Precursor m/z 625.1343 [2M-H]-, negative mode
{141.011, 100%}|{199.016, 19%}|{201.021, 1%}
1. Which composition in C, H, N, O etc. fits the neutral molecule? C14H16ClNO5
2. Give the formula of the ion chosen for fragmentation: C28H31Cl2N2O10-
3. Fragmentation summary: 141.011 C7H6ClO-
4. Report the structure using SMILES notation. Cc1c(Cl)cccc1OCC(=O)N1CCOCC1C(=O)O
5. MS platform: Bruker timsTOF Pro 2
6. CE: 60 eV
7. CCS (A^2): 239.2
